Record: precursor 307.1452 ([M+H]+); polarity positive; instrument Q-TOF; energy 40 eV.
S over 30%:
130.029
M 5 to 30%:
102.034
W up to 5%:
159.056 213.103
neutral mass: 306.1368
formula: C19H18N2O2
fragments: 130.029 C8H4NO+; 102.034 C7H4N+
groups: amide, nitrile, benzene ring, piperidine
smiles: N#Cc1ccc(C(=O)N2CCC(Oc3ccccc3)CC2)cc1
